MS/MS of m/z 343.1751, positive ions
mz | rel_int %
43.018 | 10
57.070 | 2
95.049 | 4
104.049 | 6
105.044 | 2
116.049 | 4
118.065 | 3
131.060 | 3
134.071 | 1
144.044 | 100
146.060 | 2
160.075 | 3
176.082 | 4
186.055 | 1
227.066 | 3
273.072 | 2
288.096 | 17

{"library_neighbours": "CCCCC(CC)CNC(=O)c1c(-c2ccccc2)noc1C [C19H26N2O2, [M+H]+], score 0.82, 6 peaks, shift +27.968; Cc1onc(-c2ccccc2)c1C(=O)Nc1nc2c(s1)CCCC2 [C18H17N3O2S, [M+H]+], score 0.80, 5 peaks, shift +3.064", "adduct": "[M+H]+", "candidate_formulas": "C11H19FN10O2 (+0.5 ppm), C15H28F2O4S (+0.5 ppm), C18H27FO3S (+3.9 ppm), C18H22N4O3 (-4.0 ppm), C15H32Cl2N2S (+4.4 ppm); 27 CHNOPSFCl formulas within 5 ppm", "formula": "C18H22N4O3", "groups": "amide; urea; benzene ring", "smiles": "Cc1onc(-c2ccccc2)c1C(=O)NNC(=O)NC1CCCCC1", "name": "N-cyclohexyl-2-[(5-methyl-3-phenylisoxazol-4-yl)carbonyl]hydrazinecarboxamide", "instrument": "Orbitrap ID-X", "collision_energy": "NCE 60"}
